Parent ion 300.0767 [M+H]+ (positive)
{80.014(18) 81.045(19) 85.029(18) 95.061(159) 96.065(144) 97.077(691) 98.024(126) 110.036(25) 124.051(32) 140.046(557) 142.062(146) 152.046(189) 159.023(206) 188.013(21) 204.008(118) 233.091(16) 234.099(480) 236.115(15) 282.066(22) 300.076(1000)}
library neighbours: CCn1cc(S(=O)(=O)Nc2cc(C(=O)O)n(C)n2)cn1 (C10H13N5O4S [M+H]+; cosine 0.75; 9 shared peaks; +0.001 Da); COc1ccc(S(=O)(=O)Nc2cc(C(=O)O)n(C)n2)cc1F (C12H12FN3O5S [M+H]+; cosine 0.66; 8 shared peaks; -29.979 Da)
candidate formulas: C10H19ClFN3S2 (+0.4 ppm), C10H13N5O4S (+2.0 ppm), C8H16ClFN5O2P (-6.7 ppm); 47 CHNOPSFCl formulas within 10 ppm
formula: C10H13N5O4S
precursor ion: C10H14N5O4S+
fragments: 204.008 C5H6N3O4S+, 159.023 C5H7N2O2S+, 142.062 C5H8N3O2+, 140.046 C5H6N3O2+, 124.051 C5H6N3O+, 97.077 C5H9N2+, 95.061 C5H7N2+
rdbe: 7
smiles: Cc1n[nH]c(C)c1S(=O)(=O)Nc1cc(C(=O)O)n(C)n1
instrument: Bruker timsTOF Pro 2
collision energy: stepped 20/40/60 eV
ccs: 168.1
